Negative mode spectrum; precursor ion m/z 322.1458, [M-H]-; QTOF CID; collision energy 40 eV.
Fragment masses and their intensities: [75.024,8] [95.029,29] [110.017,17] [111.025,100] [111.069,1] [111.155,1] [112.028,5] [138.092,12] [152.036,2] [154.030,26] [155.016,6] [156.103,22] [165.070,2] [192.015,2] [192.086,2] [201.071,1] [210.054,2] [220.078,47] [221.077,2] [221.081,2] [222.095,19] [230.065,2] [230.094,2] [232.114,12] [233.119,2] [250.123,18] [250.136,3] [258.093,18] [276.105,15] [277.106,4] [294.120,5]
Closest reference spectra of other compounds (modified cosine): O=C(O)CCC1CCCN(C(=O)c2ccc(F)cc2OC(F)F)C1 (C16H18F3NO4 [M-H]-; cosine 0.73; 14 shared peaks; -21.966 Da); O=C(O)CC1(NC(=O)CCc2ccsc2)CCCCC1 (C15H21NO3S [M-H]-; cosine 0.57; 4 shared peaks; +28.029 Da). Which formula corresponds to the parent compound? C17H22FNO4. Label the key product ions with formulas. 222.095 C12H13FNO2-; 220.078 C12H11FNO2-; 156.103 C8H14NO2-; 111.025 C6H4FO-; 95.029 C6H4F-. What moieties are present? carboxylic acid, amide, benzene ring, piperidine, aryl fluoride. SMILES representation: CCOc1c(F)cccc1C(=O)N1CCCC(CCC(=O)O)C1.
